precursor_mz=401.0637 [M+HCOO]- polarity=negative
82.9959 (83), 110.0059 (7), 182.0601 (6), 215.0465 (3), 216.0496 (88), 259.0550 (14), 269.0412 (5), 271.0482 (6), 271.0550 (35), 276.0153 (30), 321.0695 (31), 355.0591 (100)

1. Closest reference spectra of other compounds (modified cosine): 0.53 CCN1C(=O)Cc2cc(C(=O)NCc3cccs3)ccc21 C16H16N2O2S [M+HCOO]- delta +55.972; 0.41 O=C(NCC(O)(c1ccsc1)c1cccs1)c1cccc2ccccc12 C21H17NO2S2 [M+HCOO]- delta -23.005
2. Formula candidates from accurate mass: C18H16N2O2S2 (+0.5 ppm), C16H15F3N2S2 (+7.4 ppm), C15H11F3N2O5 (+9.8 ppm); 145 CHNOPSFCl formulas within 10 ppm
3. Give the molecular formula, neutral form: C18H16N2O2S2
4. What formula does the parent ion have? C19H17N2O4S2-
5. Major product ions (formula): 355.0591 C18H15N2O2S2-, 271.0550 C14H11N2O2S-, 259.0550 C13H11N2O2S-, 216.0496 C12H10NOS-, 82.9959 C4H3S-
6. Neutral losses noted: CH2O2 (formic acid from the adduct) to 355.0591
7. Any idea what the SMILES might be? O=C(NCc1cccs1)c1cccc(C(=O)NCc2cccs2)c1
8. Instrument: Bruker timsTOF Pro 2
9. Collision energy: 40 eV
10. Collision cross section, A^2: 195.8
